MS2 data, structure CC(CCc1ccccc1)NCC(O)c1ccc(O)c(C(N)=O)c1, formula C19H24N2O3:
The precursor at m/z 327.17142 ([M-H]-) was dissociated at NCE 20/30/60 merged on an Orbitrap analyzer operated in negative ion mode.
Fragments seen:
MZ 327.16967 h 100 assignment C19H23N2O3-
MZ 309.15936 h 78 assignment C19H21N2O2-
MZ 291.14887 h 12 assignment C19H19N2O-
MZ 176.05849 h 13 assignment C9H8N2O2-
MZ 41.99810 h 17 assignment CNO-
